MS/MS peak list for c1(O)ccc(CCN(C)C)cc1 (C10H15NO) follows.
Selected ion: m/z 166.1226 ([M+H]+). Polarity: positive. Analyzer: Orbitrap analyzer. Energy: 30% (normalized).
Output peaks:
short (0-5%): m/z 46.065,91.054,103.054,166.123
medium (5-30%): m/z 93.070
tall (30-100%): m/z 121.065
